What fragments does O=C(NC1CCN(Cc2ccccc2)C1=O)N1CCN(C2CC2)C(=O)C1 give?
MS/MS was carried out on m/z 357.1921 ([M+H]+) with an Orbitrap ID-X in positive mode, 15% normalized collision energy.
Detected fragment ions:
large (30-100%) | 141.1020 [C7H13N2O+]
medium (5-30%) | 357.1916 [C19H25N4O3+] 217.0971 [C12H13N2O2+] 113.1071 [C6H13N2+]
